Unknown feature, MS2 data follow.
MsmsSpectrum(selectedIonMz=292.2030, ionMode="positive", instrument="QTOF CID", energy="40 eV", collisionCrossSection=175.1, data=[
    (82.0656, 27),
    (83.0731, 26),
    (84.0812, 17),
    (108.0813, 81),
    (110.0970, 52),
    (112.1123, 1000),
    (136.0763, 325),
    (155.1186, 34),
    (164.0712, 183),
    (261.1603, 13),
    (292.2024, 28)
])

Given [M+H]+, one obtains M = 292.2030 - 1.0073 = 291.1957 Da.
Accurate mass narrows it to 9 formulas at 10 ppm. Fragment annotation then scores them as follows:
C13H26FN3O3 -0.3 ppm, 66%
C9H25N9S +1.2 ppm, 68%
C16H25N3O2 +3.6 ppm, 100%
C11H23F2N7 -8.8 ppm, 68%
C9H22FN9O +8.9 ppm, 70%
Looks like C16H25N3O2 is the answer: fragments fit, +3.6 ppm, RDBE 6.
Peak-by-peak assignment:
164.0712 C9H10NO2+, loss of C7H16N2
155.1186 C8H15N2O+, loss of C8H11NO
136.0763 C8H10NO+, loss of C8H16N2O
112.1123 C7H14N+, loss of C9H12N2O2
110.0970 C7H12N+, loss of C9H14N2O2
108.0813 C7H10N+, loss of C9H16N2O2
Proposed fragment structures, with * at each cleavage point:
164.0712 *C(=O)c1oc(CC2CC2)nc1C
155.1186 *C(=O)NCC1CCN(C)CC1
136.0763 *c1oc(CC2CC2)nc1C
112.1123 *CC1CCN(C)CC1
The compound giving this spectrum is 2-(cyclopropylmethyl)-4-methyl-N-[(1-methylpiperidin-4-yl)methyl]-1,3-oxazole-5-carboxamide, C16H25N3O2, SMILES Cc1nc(CC2CC2)oc1C(=O)NCC1CCN(C)CC1.
